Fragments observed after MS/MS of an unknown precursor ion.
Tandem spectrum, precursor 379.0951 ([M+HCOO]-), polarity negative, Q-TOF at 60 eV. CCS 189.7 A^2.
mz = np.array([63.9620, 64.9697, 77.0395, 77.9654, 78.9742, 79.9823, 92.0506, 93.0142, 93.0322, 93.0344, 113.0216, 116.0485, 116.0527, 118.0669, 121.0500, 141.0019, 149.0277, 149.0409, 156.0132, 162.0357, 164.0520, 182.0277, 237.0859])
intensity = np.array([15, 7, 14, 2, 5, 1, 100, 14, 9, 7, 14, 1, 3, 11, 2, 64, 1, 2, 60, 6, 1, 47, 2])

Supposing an [M+HCOO]- ion, M works out to 379.0951 - 44.9982 = 334.0969 Da.
Elemental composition C16H18N2O4S (-5.5 ppm, RDBE 9), picked from 91 formulas within 10 ppm.
Formulas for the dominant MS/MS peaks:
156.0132 C6H6NO2S-, loss of C11H13NO4
141.0019 C6H5O2S-, loss of C11H14N2O4
118.0669 C8H8N-, loss of C9H11NO6S
92.0506 C6H6N-, loss of C11H13NO6S
78.9742 HNO2S-, loss of C17H18NO4
77.0395 C6H5-, loss of C11H14N2O6S
64.9697 HO2S-, loss of C17H18N2O4
63.9620 O2S-, loss of C17H19N2O4
Conclusion: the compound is c1(C(=O)Nc2ccc(NS(C)(=O)=O)cc2)ccc(C)c(OC)c1, formula C16H18N2O4S.
